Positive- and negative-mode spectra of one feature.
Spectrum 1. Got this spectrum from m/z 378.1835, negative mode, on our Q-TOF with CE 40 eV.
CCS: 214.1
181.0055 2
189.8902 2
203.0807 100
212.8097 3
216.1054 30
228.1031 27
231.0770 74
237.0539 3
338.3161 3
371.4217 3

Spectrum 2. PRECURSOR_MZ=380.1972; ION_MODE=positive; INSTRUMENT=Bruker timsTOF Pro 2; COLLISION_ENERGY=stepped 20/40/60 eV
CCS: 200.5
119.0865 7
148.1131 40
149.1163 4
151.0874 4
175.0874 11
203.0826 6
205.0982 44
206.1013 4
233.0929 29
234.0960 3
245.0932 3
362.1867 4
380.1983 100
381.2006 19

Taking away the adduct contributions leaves 379.1908 from 378.1835 as [M-H]-; 379.1899 from 380.1972 as [M+H]+.
Question: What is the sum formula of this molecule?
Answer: C22H25N3O3
Question: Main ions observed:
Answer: from the [M-H]- precursor, 231.0770 C12H11N2O3-; 228.1031 C14H14NO2-; 216.1054 C13H14NO2-
Question: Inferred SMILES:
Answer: Cc1cc(C)c(N2CC(C(=O)Nc3cnc4c(c3)COCC4)CC2=O)c(C)c1
